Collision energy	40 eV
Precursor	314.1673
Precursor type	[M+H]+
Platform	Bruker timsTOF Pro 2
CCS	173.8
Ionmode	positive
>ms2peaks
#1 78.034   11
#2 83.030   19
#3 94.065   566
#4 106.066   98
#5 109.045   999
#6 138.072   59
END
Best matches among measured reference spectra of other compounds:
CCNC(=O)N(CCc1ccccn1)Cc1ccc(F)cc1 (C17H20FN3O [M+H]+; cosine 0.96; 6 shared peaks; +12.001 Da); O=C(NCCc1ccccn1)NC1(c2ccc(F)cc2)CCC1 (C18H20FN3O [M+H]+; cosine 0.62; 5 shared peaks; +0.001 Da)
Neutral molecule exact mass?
313.1590
Formula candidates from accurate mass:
C18H20FN3O (+3.1 ppm), C8H18F3N9O (+4.4 ppm), C13H20F5N3 (+7.3 ppm), C9H24ClN7O3 (-9.2 ppm); 27 CHNOPSFCl formulas within 10 ppm
What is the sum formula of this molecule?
C18H20FN3O
Substructure-indicative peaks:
109.045 = fluorobenzyl
Detected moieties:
urea, benzene ring, pyridine, aryl fluoride
Translate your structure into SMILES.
O=C(NC1CC1)N(CCc1ccccn1)Cc1ccc(F)cc1
